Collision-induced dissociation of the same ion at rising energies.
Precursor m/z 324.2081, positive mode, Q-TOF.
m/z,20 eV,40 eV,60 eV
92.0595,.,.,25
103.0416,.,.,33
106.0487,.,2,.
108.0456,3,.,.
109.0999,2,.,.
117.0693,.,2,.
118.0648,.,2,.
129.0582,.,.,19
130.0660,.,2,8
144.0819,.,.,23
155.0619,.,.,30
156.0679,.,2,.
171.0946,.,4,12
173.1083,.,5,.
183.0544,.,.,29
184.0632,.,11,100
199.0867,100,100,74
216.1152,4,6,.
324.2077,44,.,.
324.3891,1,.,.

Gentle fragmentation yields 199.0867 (C12H11N2O+) as the main ion, while stronger fragmentation makes 184.0632 (C11H8N2O+) the main ion.
ADDUCT	[M+H-H2O]+
FRAGMENTS	199.0867 C12H11N2O+; 184.0632 C11H8N2O+; 171.0946 C11H11N2+; 155.0619 C10H7N2+; 103.0416 C7H5N+
FORMULA	C20H27N3O2
SMILES	CCc1c(C(=O)NCC2(O)CCCCCC2)cnn1-c1ccccc1
